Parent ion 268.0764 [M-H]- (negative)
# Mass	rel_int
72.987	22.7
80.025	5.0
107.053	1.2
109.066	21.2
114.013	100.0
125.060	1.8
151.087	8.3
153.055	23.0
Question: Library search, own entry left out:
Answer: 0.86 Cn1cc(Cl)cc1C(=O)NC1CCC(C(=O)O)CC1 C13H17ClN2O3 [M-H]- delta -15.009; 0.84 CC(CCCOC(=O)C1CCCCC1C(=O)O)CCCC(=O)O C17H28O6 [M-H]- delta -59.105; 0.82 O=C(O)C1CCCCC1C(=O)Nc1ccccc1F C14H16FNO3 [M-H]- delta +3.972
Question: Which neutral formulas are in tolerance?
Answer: C11H15N3O3S (+1.0 ppm), C9H17F2N3S2 (+1.8 ppm), C8H16FN3O4S (-3.3 ppm), C6H16ClN7OS (+4.2 ppm); 28 CHNOPSFCl formulas within 10 ppm
Question: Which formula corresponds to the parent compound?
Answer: C11H15N3O3S
Question: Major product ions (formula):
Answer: 153.055 C8H9O3-; 114.013 C3H4N3S-; 109.066 C7H9O-
Question: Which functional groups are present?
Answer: carboxylic acid; amide
Question: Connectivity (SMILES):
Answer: O=C(O)C1CCCCC1C(=O)Nc1nnc(C)s1
Question: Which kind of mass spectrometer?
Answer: Bruker timsTOF Pro 2
Question: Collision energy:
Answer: 40 eV
Question: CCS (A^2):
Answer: 160.3
